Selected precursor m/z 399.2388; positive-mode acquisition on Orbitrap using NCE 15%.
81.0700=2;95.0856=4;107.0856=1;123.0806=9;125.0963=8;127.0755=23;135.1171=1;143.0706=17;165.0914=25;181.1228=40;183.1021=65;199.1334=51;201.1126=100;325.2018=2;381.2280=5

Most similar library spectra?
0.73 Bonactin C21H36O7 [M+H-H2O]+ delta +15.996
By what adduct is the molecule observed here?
[M+H]+
Formula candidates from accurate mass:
C19H34ClF3N2O (+0.9 ppm), C17H31ClN8O (+1.5 ppm), C15H30N10OS (-2.4 ppm), C21H34O7 (+2.7 ppm), C19H37ClF2N2S (-4.7 ppm); 29 CHNOPSFCl formulas within 5 ppm
What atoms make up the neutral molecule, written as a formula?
C21H34O7
Assigned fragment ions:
201.1126 C10H17O4+, 199.1334 C11H19O3+, 183.1021 C10H15O3+, 181.1228 C11H17O2+, 165.0914 C10H13O2+
Structure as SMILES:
CCC(CC1CCC(C(C)C(=O)O)O1)OC(=O)C(C)C1CCC(CC(C)=O)O1
